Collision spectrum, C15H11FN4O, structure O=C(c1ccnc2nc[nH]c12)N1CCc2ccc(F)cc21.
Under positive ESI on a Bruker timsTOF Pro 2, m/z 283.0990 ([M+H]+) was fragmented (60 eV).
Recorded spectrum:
#m/z | Intensität
64.019 | 5
91.030 | 29
118.041 | 100
136.055 | 5
146.037 | 5
CCS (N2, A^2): 164.5
